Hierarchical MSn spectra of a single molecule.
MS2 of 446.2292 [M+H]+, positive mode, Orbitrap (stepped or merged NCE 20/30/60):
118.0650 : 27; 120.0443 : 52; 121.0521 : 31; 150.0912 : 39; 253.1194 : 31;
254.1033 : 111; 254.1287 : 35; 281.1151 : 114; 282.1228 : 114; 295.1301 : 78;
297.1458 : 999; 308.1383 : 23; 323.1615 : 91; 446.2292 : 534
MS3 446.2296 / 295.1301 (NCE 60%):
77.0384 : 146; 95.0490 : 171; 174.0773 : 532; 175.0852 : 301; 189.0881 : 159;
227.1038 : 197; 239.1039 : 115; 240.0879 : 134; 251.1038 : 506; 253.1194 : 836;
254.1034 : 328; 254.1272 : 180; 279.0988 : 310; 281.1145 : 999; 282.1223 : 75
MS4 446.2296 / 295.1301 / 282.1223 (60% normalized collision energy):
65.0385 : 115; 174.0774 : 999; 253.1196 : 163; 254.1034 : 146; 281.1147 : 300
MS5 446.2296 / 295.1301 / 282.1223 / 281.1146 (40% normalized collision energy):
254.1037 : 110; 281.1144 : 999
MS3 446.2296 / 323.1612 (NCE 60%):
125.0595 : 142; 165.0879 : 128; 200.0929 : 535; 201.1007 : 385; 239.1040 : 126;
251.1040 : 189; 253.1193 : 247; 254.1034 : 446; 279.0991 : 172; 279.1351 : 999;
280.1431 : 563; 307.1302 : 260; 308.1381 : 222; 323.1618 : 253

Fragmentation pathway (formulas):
C24H28N7O2+, minus C9H13NO gives C15H15N6O+, minus CH gives C14H14N6O+, minus H gives C14H13N6O+
C24H28N7O2+, minus C7H9NO gives C17H19N6O+
1. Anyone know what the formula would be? C24H27N7O2
2. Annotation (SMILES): COc1cccc(Nc2nc(N3CCN(c4ccccc4OC)CC3)nc3c2cnn3C)c1
